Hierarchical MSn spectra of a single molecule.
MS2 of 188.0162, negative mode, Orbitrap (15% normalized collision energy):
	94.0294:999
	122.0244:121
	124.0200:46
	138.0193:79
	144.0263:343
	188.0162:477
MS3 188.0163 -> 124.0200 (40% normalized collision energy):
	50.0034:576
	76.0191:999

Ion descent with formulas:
C7H4F2NO3- -(CHFO2)-> C6H3FNO-
1. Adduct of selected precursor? [M-H]-
2. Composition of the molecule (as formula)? C7H5F2NO3
3. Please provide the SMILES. n1c(OC(F)F)cccc1C(=O)O
4. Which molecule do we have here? 6-(Difluoromethoxy)picolinic acid
